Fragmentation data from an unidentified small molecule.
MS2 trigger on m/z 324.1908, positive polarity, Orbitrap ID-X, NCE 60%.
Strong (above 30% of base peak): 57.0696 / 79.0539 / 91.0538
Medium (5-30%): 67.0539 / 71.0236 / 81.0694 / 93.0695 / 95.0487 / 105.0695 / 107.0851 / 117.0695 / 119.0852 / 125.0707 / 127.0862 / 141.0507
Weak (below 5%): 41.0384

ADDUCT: [M+H]+
FORMULA: C16H25N3O4
SMILES: CC(C)(C)c1nnc(C(=O)NCC2CCC3(CCOCC3)O2)o1
